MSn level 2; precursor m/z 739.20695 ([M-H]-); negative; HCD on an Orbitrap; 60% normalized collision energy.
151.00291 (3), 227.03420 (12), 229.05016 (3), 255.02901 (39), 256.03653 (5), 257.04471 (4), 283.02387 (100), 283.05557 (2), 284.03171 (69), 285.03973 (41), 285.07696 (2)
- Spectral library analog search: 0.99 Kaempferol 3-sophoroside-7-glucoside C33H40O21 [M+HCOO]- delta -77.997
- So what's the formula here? C33H40O19
- Major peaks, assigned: 285.03973 C15H9O6-; 284.03171 C15H8O6-; 283.02387 C15H7O6-; 256.03653 C14H8O5-; 255.02901 C14H7O5-
- Biosynthetic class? Shikimates and Phenylpropanoids; Flavonoids; Flavonols
- Structure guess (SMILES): CC1OC(OCC2OC(Oc3c(-c4ccc(O)cc4)oc4cc(OC5OC(C)C(O)C(O)C5O)cc(O)c4c3=O)C(O)C(O)C2O)C(O)C(O)C1O
- Which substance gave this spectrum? Robinin
- Which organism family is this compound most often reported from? Fabaceae
